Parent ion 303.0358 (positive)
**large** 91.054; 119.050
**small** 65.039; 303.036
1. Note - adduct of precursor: [M+H]+
2. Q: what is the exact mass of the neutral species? 302.0281
3. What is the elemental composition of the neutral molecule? C15H11ClN2OS
4. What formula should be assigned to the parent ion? C15H12ClN2OS+
5. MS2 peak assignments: 119.050 C8H7O+, 91.054 C7H7+
6. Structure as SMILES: Cc1ccccc1C(=O)Nc1nc2ccc(Cl)cc2s1
7. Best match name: N-(6-chloro-1,3-benzothiazol-2-yl)-2-methylbenzamide
8. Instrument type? Bruker timsTOF Pro 2
9. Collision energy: 20/40/60 eV combined
10. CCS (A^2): 168.5
